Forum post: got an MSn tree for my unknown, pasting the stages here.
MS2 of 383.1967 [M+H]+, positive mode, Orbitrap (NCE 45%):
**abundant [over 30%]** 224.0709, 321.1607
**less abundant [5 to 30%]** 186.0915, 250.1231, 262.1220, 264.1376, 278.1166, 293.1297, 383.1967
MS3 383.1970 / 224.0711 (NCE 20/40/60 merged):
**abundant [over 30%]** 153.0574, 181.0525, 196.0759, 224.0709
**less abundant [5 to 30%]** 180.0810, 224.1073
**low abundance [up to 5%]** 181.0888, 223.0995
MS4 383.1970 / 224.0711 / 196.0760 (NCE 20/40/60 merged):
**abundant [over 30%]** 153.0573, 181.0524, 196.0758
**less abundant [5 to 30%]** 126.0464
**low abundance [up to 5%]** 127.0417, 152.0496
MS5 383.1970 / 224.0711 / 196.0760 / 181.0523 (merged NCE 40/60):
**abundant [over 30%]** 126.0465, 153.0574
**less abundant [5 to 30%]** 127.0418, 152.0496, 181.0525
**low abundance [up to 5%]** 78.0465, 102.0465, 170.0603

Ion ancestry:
C22H27N2O4+, minus C8H17NO2 gives C14H10NO2+, minus CO gives C13H10NO+, minus CH3 gives C12H7NO+
Formula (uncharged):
C22H26N2O4
Output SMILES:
c1c(OC)ccc2c1C13CCN4CC(=CC)C(CC4C1=N2)C3(CO)C(=O)OC
Common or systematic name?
Nerbobscurine
